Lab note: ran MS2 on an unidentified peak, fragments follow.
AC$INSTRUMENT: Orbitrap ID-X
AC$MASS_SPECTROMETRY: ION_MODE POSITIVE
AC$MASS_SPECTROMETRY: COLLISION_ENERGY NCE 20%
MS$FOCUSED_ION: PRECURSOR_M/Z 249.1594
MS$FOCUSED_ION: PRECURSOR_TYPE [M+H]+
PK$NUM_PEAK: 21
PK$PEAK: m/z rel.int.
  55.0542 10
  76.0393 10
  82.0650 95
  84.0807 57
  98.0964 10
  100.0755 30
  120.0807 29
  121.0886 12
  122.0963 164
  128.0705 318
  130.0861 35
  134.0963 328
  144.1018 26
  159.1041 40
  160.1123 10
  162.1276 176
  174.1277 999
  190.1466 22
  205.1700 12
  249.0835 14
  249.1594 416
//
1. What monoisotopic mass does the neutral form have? 248.1525
2. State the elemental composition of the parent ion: C14H21N2O2+
3. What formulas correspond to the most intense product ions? 174.1277 C12H16N+; 162.1276 C11H16N+; 159.1041 C11H13N+; 134.0963 C9H12N+; 128.0705 C6H10NO2+; 122.0963 C8H12N+; 84.0807 C5H10N+; 82.0650 C5H8N+
4. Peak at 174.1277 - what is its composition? C12H16N+
5. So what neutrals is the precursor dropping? C2H5NO2 (glycine) to 174.1277
6. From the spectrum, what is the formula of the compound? C14H20N2O2
7. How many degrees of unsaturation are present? 6
8. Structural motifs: carboxylic acid; tertiary amine; aniline nitrogen; benzene ring
9. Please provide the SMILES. CCC1CN(C)c2ccccc2CN1CC(=O)O
